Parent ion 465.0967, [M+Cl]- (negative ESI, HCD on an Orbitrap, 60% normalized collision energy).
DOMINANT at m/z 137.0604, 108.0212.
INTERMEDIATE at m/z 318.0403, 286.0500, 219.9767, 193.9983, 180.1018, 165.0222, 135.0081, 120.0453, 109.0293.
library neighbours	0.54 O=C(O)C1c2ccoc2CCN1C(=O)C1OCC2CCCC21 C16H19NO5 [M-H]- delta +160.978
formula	C20H22ClF3N2O3
precursor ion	C20H22Cl2F3N2O3-
fragments	193.9983 C7H4ClF3N-; 137.0604 C8H9O2-; 120.0453 C7H6NO-
groups	amide; tertiary amine; benzene ring; trifluoromethyl; aryl chloride
smiles	c1(Cl)ccc(NC(=O)c2c(OCC)cccc2OCCN(C)C)cc1C(F)(F)F
